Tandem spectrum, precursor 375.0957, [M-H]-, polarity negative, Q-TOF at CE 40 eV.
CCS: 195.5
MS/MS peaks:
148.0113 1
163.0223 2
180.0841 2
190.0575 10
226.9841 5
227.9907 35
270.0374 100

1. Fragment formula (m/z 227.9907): C7H6N3O2S2-
2. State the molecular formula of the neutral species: C17H20N4O2S2
3. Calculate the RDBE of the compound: 10
4. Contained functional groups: sulfonamide, thioether, benzene ring, pyridine, imidazole
5. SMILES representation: c12ccc(S(N)(=O)=O)cc1nc(SCCc1ccncc1)n2CCC
